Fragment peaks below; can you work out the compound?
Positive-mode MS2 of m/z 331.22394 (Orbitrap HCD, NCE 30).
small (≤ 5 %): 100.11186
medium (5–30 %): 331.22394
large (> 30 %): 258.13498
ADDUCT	[M+H]+
FRAGMENTS	258.13498 C13H16N5O+; 100.11186 C6H14N+
FORMULA	C17H26N6O
RDBE	8
NAME	N-[2-(DIETHYLAMINO)ETHYL]-7-(PYRROLIDIN-1-YL)PYRAZOLO[1,5-A]PYRIMIDINE-5-CARBOXAMIDE
SMILES	c1c(C(=O)NCCN(CC)CC)nc2ccnn2c1N1CCCC1
